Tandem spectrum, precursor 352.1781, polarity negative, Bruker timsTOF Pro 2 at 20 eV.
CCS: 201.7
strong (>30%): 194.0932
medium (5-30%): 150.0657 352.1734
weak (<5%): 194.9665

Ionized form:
[M-H]-
Formula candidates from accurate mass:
C10H25FN9O2P (+0.3 ppm), C19H23N5O2 (+0.6 ppm), C14H26F3N5S (-2.1 ppm), C13H25F2N5O4 (-5.9 ppm), C14H29FN3O4P (-7.3 ppm); 33 CHNOPSFCl formulas within 10 ppm
Best-fit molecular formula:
C19H23N5O2
2D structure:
C1(C)Cc2c(C(=O)NCCc3nc4ccccc4n3C)n[nH]c2C(C)O1
